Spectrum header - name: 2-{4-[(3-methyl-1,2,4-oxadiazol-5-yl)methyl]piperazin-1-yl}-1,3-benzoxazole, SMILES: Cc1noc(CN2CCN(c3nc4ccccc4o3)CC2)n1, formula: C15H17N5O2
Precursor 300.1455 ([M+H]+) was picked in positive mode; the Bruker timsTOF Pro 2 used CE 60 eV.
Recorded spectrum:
77.0396 128
80.0504 450
82.0660 349
90.0344 135
91.0548 268
92.0499 91
93.0344 327
106.0657 100
117.0576 217
119.0377 136
120.0451 148
134.0585 617
135.0565 515
145.0405 90
147.0564 256
159.0565 132
161.0715 999
173.0713 137
186.0667 140
187.0879 133
CCS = 174.0
